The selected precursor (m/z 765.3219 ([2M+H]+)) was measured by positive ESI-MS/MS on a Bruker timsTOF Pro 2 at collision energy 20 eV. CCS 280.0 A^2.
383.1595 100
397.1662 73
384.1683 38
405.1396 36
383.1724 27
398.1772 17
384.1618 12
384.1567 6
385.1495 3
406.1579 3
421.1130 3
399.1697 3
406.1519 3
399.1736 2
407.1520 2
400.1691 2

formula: C18H26N2O5S
